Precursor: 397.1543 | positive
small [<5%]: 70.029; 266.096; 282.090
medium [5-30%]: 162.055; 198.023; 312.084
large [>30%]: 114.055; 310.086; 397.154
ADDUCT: [M+H]+
NEUTRAL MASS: 396.1467
CANDIDATE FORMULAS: C17H24N4O5S (+0.7 ppm), C19H34Cl2S2 (-2.2 ppm), C14H20N8O6 (-9.0 ppm), C12H21F5N4O5 (+9.6 ppm), C13H26FN6O3PS (-9.7 ppm); 137 CHNOPSFCl formulas within 10 ppm
FORMULA: C17H24N4O5S
PRECURSOR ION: C17H25N4O5S+
NEUTRAL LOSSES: C4H9NO (morpholine) to 310.086
SMILES: CC(=O)Nc1ccc(S(=O)(=O)N2CCN(C(=O)N3CCOCC3)CC2)cc1
INSTRUMENT: Bruker timsTOF Pro 2
COLLISION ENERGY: 20 eV
CCS: 190.3
